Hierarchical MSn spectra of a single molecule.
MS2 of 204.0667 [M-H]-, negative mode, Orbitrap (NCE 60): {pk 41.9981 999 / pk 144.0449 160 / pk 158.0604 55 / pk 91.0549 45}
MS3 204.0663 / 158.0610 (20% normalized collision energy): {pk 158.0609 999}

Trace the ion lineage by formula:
C11H10NO3-, minus CH2O2 gives C10H8NO-
Proposed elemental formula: C11H11NO3
What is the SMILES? OC(=O)C(C)N1Cc2ccccc2C1=O
